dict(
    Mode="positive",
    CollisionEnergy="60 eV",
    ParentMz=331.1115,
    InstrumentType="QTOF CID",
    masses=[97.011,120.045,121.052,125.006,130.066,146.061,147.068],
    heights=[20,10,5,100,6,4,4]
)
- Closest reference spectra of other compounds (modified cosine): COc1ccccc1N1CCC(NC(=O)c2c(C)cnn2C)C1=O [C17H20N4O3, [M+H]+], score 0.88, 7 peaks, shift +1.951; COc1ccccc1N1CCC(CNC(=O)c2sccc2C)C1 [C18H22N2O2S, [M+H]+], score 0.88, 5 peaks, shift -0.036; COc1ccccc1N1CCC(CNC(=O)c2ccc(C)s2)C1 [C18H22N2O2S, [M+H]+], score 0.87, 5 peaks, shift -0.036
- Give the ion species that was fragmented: [M+H]+
- Possible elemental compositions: C17H18N2O3S (+1.2 ppm), C15H23O4PS (-3.8 ppm), C10H15FN8O2S (+5.9 ppm), C19H16F2O3 (-7.7 ppm), C10H19FN2O9 (-9.8 ppm); 74 CHNOPSFCl formulas within 10 ppm
- Elemental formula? C17H18N2O3S
- Annotated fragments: 125.006 C6H5OS+, 120.045 C7H6NO+, 97.011 C5H5S+
- Which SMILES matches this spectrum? COc1ccccc1N1CCC(NC(=O)c2cc(C)cs2)C1=O
